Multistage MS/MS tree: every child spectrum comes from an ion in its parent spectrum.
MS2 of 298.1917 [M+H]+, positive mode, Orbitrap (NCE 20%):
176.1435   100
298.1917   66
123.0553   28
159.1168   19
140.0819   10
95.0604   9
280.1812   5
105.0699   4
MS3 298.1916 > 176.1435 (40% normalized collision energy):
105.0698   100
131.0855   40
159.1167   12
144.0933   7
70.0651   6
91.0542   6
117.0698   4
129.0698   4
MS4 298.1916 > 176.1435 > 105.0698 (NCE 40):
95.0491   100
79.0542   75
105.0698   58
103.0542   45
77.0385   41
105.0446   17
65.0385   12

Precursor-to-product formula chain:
C18H24N3O+ -(C6H6N2O)-> C12H18N+ -(C4H9N)-> C8H9+
formula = C18H23N3O
smiles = Cc1ccc(C2CCCCN2C(=O)Cc2ccn(C)n2)cc1
